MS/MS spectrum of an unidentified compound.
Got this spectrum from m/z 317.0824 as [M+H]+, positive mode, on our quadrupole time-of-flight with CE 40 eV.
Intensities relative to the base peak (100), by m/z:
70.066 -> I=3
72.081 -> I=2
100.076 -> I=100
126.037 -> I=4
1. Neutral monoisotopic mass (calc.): 316.0745
2. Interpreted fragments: 100.076 C5H10NO+, 70.066 C4H8N+
3. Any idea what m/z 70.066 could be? C4H8N+
4. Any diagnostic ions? 100.076 = methylene-morpholinium
5. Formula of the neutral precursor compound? C14H18Cl2N2O2
6. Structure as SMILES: O=C(CN1CCOCC1)NCCc1ccc(Cl)cc1Cl
